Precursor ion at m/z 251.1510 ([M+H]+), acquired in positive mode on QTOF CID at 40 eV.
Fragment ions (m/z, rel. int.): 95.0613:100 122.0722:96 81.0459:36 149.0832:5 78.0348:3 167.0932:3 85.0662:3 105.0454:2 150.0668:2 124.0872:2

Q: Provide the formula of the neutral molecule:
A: C12H18N4O2
Q: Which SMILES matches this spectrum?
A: CNc1nc(C)cc(C(=O)NCC2CCCO2)n1
Q: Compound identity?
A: 6-methyl-2-(methylamino)-N-[(oxolan-2-yl)methyl]pyrimidine-4-carboxamide
